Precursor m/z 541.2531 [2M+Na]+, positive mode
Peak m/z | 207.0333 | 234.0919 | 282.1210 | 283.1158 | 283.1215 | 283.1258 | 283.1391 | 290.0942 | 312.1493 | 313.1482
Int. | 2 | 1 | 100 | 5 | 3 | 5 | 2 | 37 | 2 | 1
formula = C14H17N3O2
instrument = Bruker timsTOF Pro 2
collision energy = 20/40/60 eV combined
ccs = 223.3
